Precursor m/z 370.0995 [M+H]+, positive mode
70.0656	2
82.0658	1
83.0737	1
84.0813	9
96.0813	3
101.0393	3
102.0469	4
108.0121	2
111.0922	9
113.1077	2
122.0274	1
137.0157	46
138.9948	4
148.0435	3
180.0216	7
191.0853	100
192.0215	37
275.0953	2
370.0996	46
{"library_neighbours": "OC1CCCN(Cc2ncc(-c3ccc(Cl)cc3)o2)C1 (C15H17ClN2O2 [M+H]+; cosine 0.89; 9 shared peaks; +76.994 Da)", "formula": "C16H20ClN3O3S", "fragments": "192.0215 C10H7ClNO+; 111.0922 C6H11N2+; 84.0813 C5H10N+", "groups": "tertiary amine, sulfonamide, benzene ring, piperidine, aryl chloride", "name": "N-(1-{[5-(2-chlorophenyl)-1,3-oxazol-2-yl]methyl}piperidin-3-yl)methanesulfonamide", "smiles": "C1C(NS(C)(=O)=O)CCCN1Cc1ncc(-c2ccccc2Cl)o1", "instrument": "Bruker timsTOF Pro 2", "collision_energy": "20/40/60 eV combined", "ccs": "185.1"}
